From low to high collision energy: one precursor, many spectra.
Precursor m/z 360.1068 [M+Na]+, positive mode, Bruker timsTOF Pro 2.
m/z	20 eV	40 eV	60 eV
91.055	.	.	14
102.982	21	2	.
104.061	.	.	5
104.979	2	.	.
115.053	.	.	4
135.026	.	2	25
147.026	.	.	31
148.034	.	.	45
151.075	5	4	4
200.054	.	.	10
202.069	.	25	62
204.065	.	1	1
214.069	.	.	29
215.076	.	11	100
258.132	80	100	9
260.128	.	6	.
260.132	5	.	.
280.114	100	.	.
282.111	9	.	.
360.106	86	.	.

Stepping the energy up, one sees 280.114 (C16H19NNaS+) lose its lead to 215.076 (C13H13NS+).
Question: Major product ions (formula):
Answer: 280.114 C16H19NNaS+, 258.132 C16H20NS+, 215.076 C13H13NS+, 102.982 CH4NaO2S+, 91.055 C7H7+
Question: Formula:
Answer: C17H23NO2S2
Question: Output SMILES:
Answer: CC(C)Cc1ccc(-c2csc(C(C)(C)S(C)(=O)=O)n2)cc1
